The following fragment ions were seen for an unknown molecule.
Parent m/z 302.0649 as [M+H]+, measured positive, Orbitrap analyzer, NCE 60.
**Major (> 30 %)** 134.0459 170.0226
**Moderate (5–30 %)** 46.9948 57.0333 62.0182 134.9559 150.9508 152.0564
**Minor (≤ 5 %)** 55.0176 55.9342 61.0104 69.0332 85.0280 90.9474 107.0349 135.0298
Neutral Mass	301.0578
Precursor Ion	C10H13ClN5O4+
Fragments	170.0226 C5H5ClN5+; 134.0459 C5H4N5+; 85.0280 C4H5O2+; 57.0333 C3H5O+; 55.0176 C3H3O+
Neutral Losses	C5H8O4 (an anhydropentose) to 170.0226
Formula	C10H12ClN5O4
Rdbe	7
Class	Nucleosides, nucleotides, and analogues > Purine nucleosides
Np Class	Carbohydrates; Nucleosides
Groups	alcohol; imidazole; pyrimidine; aryl chloride
Name	2-Chloroadenosine
Smiles	Nc1nc(Cl)nc2c1ncn2C1OC(CO)C(O)C1O
Reported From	Ophiocordyceps sinensis
